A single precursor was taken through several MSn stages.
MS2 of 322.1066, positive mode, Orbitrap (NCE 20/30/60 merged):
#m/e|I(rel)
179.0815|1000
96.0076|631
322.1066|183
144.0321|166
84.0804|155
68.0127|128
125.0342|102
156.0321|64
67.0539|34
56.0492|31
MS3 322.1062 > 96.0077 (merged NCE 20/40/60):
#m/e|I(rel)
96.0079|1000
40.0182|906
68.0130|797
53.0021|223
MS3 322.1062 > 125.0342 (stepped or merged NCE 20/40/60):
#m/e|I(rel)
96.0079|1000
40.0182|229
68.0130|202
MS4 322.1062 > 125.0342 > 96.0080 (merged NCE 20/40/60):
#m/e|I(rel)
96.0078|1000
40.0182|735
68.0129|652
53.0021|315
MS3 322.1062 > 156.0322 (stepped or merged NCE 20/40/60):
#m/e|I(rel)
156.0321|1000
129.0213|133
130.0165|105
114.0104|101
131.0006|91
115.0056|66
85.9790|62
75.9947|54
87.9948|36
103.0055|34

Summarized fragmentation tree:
C14H17ClN5O2+ -(C10H15ClN4)-> C4H2NO2+
C14H17ClN5O2+ -(C9H12ClN3)-> C5H5N2O2+ -(CH3N)-> C4H2NO2+
C14H17ClN5O2+ -(C8H10N2O2)-> C6H7ClN3+
Ion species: [M+H]+. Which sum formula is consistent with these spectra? C14H16ClN5O2. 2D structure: CN(c1ncc(Cl)cn1)C1CCN(C(=O)c2ccno2)CC1.
